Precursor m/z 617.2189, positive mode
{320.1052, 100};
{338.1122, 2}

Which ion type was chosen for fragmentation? [2M+Na]+
What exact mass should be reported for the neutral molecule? 297.1147
Composition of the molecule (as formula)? C13H19N3O3S
Instrument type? Bruker timsTOF Pro 2
Which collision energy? stepped 20/40/60 eV
CCS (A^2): 261.0
